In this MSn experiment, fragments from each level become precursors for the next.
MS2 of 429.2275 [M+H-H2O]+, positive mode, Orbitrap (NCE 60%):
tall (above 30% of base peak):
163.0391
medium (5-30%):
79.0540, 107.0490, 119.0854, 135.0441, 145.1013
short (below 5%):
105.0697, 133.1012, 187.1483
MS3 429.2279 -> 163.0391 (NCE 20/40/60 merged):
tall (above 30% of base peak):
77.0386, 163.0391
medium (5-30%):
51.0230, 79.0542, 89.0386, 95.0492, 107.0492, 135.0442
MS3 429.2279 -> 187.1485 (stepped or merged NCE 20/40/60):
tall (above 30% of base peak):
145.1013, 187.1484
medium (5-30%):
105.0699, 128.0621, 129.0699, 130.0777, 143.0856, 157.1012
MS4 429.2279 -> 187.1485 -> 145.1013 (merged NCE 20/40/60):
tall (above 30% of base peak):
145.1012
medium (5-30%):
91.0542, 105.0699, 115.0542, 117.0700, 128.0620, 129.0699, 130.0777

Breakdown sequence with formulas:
C25H33O6+ -(C16H26O3)-> C9H7O3+
C25H33O6+ -(C11H14O6)-> C14H19+ -(C3H6)-> C11H13+
formula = C25H34O7
class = Organoheterocyclic compounds / Benzofurans
smiles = CC(=O)OC1C(O)CC2(C)C(CCC(C)C23Cc2c(O)cc(CO)c(C=O)c2O3)C1(C)C
reported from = Stachybotrys chartarum
